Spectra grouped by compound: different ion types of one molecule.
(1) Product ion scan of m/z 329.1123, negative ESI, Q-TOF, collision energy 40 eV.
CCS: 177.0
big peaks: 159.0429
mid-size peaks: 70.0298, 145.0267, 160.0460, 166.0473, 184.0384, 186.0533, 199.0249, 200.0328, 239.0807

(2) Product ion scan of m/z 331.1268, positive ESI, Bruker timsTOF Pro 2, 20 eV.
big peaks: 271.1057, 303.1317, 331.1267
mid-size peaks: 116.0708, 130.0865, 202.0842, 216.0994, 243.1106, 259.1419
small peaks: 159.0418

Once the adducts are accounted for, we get 330.1196 from 329.1123 as [M-H]-, 330.1195 from 331.1268 as [M+H]+.
{"formula": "C15H17F3N2O3", "fragments": "from the [M+H]+ precursor, 303.1317 C14H18F3N2O2+, 271.1057 C13H14F3N2O+, 259.1419 C13H18F3N2+, 202.0842 C10H11F3N+, 130.0865 C6H12NO2+", "smiles": "O=C(O)CCN1CCN(Cc2ccc(C(F)(F)F)cc2)C(=O)C1"}
